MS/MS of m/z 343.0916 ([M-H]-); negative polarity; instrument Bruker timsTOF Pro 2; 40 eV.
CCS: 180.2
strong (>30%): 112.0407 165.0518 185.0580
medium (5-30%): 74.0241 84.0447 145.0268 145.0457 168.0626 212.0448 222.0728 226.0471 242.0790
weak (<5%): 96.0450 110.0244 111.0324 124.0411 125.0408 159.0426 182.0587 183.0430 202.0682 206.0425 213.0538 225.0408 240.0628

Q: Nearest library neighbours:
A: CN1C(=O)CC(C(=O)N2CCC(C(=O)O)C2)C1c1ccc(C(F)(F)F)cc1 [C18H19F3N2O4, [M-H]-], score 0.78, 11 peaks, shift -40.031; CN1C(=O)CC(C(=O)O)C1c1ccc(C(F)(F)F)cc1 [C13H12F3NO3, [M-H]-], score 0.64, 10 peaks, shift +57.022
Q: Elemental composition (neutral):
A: C15H15F3N2O4
Q: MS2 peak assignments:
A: 185.0580 C10H8F3-; 168.0626 C9H8F2N-; 165.0518 C10H7F2-; 159.0426 C8H6F3-; 145.0268 C7H4F3-; 112.0407 C5H6NO2-; 84.0447 C4H6NO-; 74.0241 C2H4NO2-
Q: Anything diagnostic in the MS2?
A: 74.0241 = glycinate
Q: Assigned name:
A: 2-({1-methyl-5-oxo-2-[4-(trifluoromethyl)phenyl]pyrrolidin-3-yl}formamido)acetic acid
Q: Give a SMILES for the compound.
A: CN1C(=O)CC(C(=O)NCC(=O)O)C1c1ccc(C(F)(F)F)cc1
